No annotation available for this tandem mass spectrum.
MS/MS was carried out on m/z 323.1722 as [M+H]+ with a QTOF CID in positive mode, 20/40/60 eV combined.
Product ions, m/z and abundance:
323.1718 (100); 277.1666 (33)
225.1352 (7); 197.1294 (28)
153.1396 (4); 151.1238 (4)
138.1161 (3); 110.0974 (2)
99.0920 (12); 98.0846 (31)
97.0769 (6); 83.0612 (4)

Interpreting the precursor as [M+H]+ gives M = 323.1722 - 1.0073, i.e. 322.1649 Da.
Neutral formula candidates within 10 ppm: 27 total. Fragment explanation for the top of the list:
C15H22N4O4 +2.5 ppm, 100%
C13H19FN8O -5.2 ppm, 100%
C10H23ClN8O2 +5.2 ppm, 100%
C9H23N8O3P +5.7 ppm, 100%
Tied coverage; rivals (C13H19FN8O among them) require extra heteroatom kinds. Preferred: C15H22N4O4, +2.5 ppm, RDBE 7.
Candidate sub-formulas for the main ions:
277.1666 C14H21N4O2+, loss of formic acid (or H2O + CO) (CH2O2)
225.1352 C10H17N4O2+, loss of C5H6O2
197.1294 C10H17N2O2+, loss of C5H6N2O2
99.0920 C5H11N2+, loss of C10H12N2O4
98.0846 C5H10N2+, loss of C10H13N2O4
Candidate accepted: Cc1cc(NC(=O)CN2CCN(C(C(=O)O)C3CC3)CC2)no1, C15H22N4O4.
